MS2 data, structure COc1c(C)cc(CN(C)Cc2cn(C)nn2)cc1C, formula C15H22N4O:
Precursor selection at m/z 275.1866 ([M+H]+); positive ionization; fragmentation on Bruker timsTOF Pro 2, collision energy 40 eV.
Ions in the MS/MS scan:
79.055 [29], 91.055 [48] C7H7+, 103.055 [24] C8H7+, 105.071 [151] C8H9+, 133.065 [54] C9H9O+, 134.073 [92], 149.097 [1000] C10H13O+
Collision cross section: 169.5
